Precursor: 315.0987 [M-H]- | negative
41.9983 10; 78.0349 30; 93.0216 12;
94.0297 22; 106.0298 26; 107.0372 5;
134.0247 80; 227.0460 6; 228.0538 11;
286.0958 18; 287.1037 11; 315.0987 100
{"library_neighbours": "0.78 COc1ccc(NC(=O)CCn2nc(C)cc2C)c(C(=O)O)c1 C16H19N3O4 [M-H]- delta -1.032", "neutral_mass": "316.1059", "formula": "C16H16N2O5", "fragments": "134.0247 C7H4NO2-; 106.0298 C6H4NO-; 78.0349 C5H4N-", "diagnostic_ions": "41.9983 = cyanate", "smiles": "c1(C(=O)Nc2ccc3c(c2)OCO3)ccnc(OCCOC)c1", "instrument": "Orbitrap ID-X, MSn scans merged into one pseudo-MS2", "collision_energy": "merged NCE 20/40/45/60"}
